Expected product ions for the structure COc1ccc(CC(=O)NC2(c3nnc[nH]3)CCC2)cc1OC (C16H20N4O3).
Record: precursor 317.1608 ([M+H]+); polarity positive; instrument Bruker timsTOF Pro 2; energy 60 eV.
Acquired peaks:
{"msms": [[78.0348, 0.27], [82.0412, 0.11], [95.0611, 0.22], [107.0496, 0.85], [120.0557, 0.10], [122.0721, 1.00], [135.0449, 0.17], [151.0760, 0.57]]}
Ion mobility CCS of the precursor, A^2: 177.4
